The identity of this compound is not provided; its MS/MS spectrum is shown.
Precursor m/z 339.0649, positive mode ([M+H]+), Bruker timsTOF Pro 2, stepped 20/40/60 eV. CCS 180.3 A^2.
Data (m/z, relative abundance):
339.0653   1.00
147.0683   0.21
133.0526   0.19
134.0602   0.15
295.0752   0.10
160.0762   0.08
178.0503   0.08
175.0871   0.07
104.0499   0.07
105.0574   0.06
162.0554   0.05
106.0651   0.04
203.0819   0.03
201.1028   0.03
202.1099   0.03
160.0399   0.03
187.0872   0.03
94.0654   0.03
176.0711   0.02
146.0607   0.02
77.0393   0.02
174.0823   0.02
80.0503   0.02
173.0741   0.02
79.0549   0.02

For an [M+H]+ ion, the uncharged species has mass 339.0649 - 1.0073 = 338.0576 Da.
For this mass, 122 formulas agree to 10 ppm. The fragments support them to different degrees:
C14H14N2O6S +1.1 ppm, 96%
C13H12FN4O4P -1.2 ppm, 95%
C8H13ClFN8O2P +1.4 ppm, 97%
Result: C14H14N2O6S (+1.1 ppm, RDBE 9). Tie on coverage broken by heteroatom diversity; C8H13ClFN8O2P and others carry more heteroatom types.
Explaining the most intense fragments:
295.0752 C13H15N2O4S+, loss of carbon dioxide (CO2)
203.0819 C11H11N2O2+, loss of C3H4O4S
175.0871 C10H11N2O+, loss of C4H4O5S
162.0554 C9H8NO2+, loss of C5H7NO4S
134.0602 C8H8NO+, loss of C6H7NO5S
133.0526 C8H7NO+, loss of C6H8NO5S
106.0651 C7H8N+, loss of C7H7NO6S
105.0574 C7H7N+, loss of C7H8NO6S
104.0499 C7H6N+, loss of C7H9NO6S
Structural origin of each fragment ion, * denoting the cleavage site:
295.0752 *C1CS(=O)(=O)CCN1C(=O)c1cc2nc(C)ccc2o1
203.0819 *CCN(*)C(=O)c1cc2nc(C)ccc2o1
162.0554 *C(=O)c1cc2nc(C)ccc2o1
134.0602 *c1cc2nc(C)ccc2o1
Match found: C14H14N2O6S / c1cc(C)nc2cc(C(=O)N3CCS(=O)(=O)CC3C(=O)O)oc12
